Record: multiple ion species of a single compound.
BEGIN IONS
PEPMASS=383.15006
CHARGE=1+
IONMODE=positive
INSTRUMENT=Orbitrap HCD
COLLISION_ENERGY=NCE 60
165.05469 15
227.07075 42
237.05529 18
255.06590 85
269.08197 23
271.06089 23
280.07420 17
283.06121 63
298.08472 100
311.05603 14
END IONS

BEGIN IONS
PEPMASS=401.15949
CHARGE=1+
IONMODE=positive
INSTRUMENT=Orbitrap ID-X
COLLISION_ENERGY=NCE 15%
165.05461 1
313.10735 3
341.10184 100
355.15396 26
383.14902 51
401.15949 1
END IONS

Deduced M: 400.1533 from 383.15006 as [M+H-H2O]+; 400.1522 from 401.15949 as [M+H]+.
Formula: C22H24O7
Fragments: from the [M+H]+ precursor, 383.14902 C22H23O6+; 355.15396 C21H23O5+; 341.10184 C19H17O6+
Np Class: Shikimates and Phenylpropanoids / Lignans / Dibenzocyclooctadienes lignans
Smiles: COC1=C(OC)C(=O)C23C(=C1)CC(C)C2(C)C(O)c1cc2c(c(OC)c13)OCO2
Name: Heteroclitin G
Reported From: Kadsura heteroclita, Kadsura angustifolia, Kadsura philippinensis
